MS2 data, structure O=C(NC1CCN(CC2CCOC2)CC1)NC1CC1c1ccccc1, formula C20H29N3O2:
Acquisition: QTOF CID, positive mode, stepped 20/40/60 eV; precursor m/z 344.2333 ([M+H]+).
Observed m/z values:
98.097	612	C6H12N+
117.070	96	C9H9+
139.087	145	C7H11N2O+
168.139	68	C10H18NO+
185.165	153	C10H21N2O+
211.145	296	C11H19N2O2+
344.234	999	C20H30N3O2+
